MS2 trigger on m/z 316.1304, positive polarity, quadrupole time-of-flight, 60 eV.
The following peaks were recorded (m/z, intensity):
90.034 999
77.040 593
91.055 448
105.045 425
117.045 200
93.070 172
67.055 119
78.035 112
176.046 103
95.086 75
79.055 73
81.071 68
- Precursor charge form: [M+H]+
- Formulas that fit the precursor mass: C16H17N3O4 (+3.9 ppm), C17H18FN3S (+8.2 ppm), C12H19FN5O2P (-9.3 ppm); 43 CHNOPSFCl formulas within 10 ppm
- Proposed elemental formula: C16H17N3O4
- Main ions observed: 117.045 C7H5N2+, 93.070 C7H9+, 91.055 C7H7+, 90.034 C6H4N+, 77.040 C6H5+
- SMILES: CC1(C(=O)Nc2cccc(-c3noc(=O)[nH]3)c2)CC2CCC1O2
